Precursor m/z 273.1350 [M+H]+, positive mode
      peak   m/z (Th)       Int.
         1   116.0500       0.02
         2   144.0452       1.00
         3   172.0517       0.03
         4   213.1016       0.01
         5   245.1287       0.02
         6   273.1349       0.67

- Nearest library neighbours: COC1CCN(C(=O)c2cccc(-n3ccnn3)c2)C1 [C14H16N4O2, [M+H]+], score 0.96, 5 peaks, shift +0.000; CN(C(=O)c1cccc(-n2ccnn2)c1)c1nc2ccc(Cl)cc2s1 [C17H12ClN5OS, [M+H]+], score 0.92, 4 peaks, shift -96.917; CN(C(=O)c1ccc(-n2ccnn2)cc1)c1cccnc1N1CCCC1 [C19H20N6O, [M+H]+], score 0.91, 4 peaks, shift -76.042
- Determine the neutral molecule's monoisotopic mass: 272.1273
- So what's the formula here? C14H16N4O2
- Best-matching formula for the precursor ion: C14H17N4O2+
- Note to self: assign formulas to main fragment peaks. 144.0452 C9H6NO+
- SMILES: COC1CCN(C(=O)c2ccc(-n3ccnn3)cc2)C1
- MS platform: Bruker timsTOF Pro 2
- Which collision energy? 20 eV
- Collision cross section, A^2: 165.9
